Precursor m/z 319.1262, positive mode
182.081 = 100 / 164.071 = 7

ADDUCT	[M+H]+
CANDIDATE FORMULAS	C14H17F3N2O3 (-0.6 ppm), C19H20ClFO (+0.8 ppm), C18H20FO2P (+1.3 ppm); 29 CHNOPSFCl formulas within 5 ppm
FORMULA	C14H17F3N2O3
PRECURSOR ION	C14H18F3N2O3+
FRAGMENTS	164.071 C9H10NO2+
GROUPS	amide; pyridine; morpholine; trifluoromethyl
SMILES	CC(C)c1ccc(C(=O)N2CCOC(C(F)(F)F)C2)c(=O)[nH]1
INSTRUMENT	Orbitrap ID-X
COLLISION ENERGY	NCE 30
